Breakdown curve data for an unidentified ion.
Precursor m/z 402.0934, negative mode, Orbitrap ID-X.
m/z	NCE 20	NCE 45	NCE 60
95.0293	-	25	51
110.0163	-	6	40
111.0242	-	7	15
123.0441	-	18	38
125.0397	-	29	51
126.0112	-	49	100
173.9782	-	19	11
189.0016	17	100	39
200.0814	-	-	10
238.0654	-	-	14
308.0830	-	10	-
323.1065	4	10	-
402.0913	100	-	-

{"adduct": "[M-H]-", "fragments": "238.0654 C10H12N3O2S-", "formula": "C19H18FN3O4S", "smiles": "COc1ccc(-c2ccc(C)c(NS(=O)(=O)c3ccc(OC)c(F)c3)c2)nn1"}
